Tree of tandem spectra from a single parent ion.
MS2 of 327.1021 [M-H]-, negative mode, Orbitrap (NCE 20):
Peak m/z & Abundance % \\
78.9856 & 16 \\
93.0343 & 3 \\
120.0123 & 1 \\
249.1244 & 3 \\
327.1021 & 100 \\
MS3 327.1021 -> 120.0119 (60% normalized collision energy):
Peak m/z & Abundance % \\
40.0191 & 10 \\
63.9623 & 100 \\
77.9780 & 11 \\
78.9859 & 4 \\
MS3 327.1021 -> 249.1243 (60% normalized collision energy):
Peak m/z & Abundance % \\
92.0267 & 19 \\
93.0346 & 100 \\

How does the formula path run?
C14H19N2O5S- -(C11H13NO3)-> C3H6NO2S-
C14H19N2O5S- -(CH2O2S)-> C13H17N2O3-
Assigned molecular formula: C14H20N2O5S. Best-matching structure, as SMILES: CS(=O)(=O)N1CCN(CCOc2cccc(C(=O)O)c2)CC1.
